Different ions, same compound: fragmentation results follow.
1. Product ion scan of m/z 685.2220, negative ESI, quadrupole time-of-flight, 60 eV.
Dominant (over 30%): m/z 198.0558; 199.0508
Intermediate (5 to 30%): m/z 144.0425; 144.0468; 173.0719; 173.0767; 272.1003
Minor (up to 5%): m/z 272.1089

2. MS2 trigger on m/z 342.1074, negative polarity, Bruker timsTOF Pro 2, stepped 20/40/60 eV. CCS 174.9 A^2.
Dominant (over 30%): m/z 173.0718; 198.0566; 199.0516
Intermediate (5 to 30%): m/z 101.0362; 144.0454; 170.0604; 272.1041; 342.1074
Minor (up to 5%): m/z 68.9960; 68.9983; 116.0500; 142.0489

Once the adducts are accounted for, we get 343.1146 from 685.2220 as [2M-H]-; 343.1147 from 342.1074 as [M-H]-.
formula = C15H16F3N3O3
fragments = from the [M-H]- precursor, 272.1041 C14H14N3O3-; 199.0516 C11H7N2O2-; 173.0718 C10H9N2O-; 144.0454 C9H6NO-; 68.9960 CF3-
smiles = CN(CC(O)C(F)(F)F)C(=O)NCc1cc(=O)[nH]c2ccccc12
